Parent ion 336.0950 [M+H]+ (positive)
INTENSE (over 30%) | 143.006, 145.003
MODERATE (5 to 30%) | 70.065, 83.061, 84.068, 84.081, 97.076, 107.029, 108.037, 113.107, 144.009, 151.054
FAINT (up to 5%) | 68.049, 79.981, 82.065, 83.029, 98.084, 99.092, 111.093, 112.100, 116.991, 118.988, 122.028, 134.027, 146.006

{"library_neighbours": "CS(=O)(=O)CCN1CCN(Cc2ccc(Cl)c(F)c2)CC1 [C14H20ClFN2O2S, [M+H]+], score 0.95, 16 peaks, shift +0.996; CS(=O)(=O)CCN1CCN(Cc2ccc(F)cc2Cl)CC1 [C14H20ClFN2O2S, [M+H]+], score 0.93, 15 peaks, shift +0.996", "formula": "C13H19ClFN3O2S", "fragments": "143.006 C7H5ClF+; 113.107 C6H13N2+; 107.029 C7H4F+", "smiles": "NS(=O)(=O)CCN1CCN(Cc2cc(F)ccc2Cl)CC1", "instrument": "Bruker timsTOF Pro 2", "collision_energy": "60 eV", "ccs": "169.6"}
